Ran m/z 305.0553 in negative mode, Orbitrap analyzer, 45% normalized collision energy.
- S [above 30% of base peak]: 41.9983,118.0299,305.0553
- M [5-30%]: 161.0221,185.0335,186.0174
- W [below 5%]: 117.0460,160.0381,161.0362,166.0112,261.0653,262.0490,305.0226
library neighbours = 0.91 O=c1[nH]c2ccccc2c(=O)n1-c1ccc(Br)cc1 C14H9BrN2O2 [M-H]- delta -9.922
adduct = [M-H]-
candidate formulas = C12H11ClN6O2 (-2.0 ppm), C6H11F4N6O2P (+2.8 ppm), C15H9F3N2O2 (+3.2 ppm); 40 CHNOPSFCl formulas within 5 ppm
formula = C15H9F3N2O2
fragments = 161.0362 C8H5N2O2-; 117.0460 C7H5N2-; 41.9983 CNO-
diagnostic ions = 41.9983 = cyanate
smiles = FC(F)(F)c1cccc(-n2c(=O)[nH]c3ccccc3c2=O)c1
